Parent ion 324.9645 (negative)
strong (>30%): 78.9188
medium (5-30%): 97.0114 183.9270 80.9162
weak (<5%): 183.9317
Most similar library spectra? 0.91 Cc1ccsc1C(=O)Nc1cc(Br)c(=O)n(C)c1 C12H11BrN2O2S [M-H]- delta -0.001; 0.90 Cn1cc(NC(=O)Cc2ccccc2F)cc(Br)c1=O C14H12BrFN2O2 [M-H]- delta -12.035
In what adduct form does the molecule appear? [M-H]-
exact_mass_neutral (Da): 325.9725
What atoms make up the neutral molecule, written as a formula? C12H11BrN2O2S
Report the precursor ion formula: C12H10BrN2O2S-
Any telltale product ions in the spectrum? 78.9188 = bromide
What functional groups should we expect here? amide; pyridine; thiophene; aryl bromide
Best-matching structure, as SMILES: Cc1ccc(C(=O)Nc2cc(Br)c(=O)n(C)c2)s1
MS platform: Bruker timsTOF Pro 2
Collision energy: 60 eV
CCS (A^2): 166.7
